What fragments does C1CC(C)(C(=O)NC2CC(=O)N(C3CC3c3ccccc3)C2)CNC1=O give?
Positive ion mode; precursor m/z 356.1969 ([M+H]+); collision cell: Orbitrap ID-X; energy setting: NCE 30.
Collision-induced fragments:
<mz_values>84.044 91.054 112.075 117.070 157.097 172.112 200.107 257.128</mz_values>
<intensity_values>14 7 9 39 12 18 100 9</intensity_values>
<annotation>"C4H6NO+" "C7H7+" "C6H10NO+" "C9H9+" "C7H13N2O2+" "C12H14N+" "C13H14NO+" "C15H17N2O2+"</annotation>
